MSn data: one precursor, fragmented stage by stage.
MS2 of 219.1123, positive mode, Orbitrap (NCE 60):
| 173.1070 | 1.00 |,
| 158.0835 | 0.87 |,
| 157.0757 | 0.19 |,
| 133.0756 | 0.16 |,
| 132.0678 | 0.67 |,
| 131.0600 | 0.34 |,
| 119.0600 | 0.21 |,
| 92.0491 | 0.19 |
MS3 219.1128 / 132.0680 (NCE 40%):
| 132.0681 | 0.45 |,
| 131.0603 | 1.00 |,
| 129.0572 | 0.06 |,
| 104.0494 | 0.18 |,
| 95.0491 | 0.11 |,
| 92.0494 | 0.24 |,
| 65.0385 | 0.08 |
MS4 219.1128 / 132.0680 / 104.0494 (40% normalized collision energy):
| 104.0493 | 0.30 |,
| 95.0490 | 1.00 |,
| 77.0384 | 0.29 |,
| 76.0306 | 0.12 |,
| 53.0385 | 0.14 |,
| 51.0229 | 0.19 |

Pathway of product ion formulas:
C12H15N2O2+, minus C4H7O2 gives C8H8N2+, minus CH2N gives C7H6N+
1. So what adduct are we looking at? [M+H]+
2. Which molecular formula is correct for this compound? C12H14N2O2
3. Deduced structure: CC(C)(Cc1nc2ccccc2[nH]1)C(=O)O
